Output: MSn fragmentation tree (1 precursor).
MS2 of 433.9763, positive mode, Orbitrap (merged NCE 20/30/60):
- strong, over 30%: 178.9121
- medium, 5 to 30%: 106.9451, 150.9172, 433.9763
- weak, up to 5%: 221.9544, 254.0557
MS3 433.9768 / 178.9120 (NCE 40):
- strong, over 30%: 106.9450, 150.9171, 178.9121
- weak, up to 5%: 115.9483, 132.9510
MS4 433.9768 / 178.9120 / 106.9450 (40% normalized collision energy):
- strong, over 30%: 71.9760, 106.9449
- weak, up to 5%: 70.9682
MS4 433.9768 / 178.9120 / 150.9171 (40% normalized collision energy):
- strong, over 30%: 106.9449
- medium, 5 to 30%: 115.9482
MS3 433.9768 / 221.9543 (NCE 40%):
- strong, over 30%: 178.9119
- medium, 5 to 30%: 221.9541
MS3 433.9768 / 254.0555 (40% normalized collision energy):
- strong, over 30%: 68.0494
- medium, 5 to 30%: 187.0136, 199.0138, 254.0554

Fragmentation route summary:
C16H12Cl2F2N3OS2+, minus C11H11F2N3S gives C5HCl2OS+, minus CO gives C4HCl2S+
C16H12Cl2F2N3OS2+, minus C9H6F2N2S gives C7H6Cl2NOS+
C16H12Cl2F2N3OS2+, minus C5H2Cl2OS gives C11H10F2N3S+
ADDUCT	[M+H]+
FORMULA	C16H11Cl2F2N3OS2
SMILES	O=C(c1cc(Cl)sc1Cl)N1CCN(c2nc3c(F)cc(F)cc3s2)CC1
